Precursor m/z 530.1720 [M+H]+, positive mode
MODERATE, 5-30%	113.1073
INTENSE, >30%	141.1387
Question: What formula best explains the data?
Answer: C26H29Cl2N5O3
Question: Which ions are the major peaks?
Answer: 141.1387 C8H17N2+, 113.1073 C6H13N2+
Question: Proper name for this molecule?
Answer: Bosutinib
Question: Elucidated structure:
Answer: n1cc(C#N)c(Nc2cc(OC)c(Cl)cc2Cl)c2cc(OC)c(OCCCN3CCN(C)CC3)cc12
Question: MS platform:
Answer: Orbitrap ID-X
Question: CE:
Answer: NCE 30
